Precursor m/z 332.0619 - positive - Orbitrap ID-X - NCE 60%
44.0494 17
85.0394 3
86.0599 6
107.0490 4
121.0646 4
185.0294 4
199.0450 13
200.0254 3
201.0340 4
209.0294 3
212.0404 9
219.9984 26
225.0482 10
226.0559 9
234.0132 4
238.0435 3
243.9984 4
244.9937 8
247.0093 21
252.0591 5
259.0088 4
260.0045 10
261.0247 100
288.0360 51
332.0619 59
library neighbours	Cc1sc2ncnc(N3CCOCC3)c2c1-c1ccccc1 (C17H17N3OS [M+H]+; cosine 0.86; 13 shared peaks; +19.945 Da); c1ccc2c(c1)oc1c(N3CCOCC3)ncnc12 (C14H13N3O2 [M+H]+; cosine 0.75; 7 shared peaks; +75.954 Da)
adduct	[M+H]+
neutral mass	331.0546
formula	C16H14ClN3OS
smiles	Clc1ccc(-c2csc3ncnc(N4CCOCC4)c23)cc1
